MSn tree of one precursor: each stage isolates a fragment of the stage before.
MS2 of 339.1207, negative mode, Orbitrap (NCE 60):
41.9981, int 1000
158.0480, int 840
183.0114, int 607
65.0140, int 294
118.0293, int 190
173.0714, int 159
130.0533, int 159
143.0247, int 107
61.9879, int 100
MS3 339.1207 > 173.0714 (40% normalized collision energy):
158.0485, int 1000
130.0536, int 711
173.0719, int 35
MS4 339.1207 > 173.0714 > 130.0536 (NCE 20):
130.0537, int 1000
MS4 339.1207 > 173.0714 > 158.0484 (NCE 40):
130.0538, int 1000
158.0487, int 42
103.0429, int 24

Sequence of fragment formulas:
C16H15N6O3- -(C6H6N4O2)-> C10H9N2O- -(C2H3O)-> C8H6N2-
C16H15N6O3- -(C6H6N4O2)-> C10H9N2O- -(CH3)-> C9H6N2O-
adduct: [M-H]-
formula: C16H16N6O3
smiles: COc1cccc(-c2cc(C(=O)Nc3cnn(CC(N)=O)c3)[nH]n2)c1
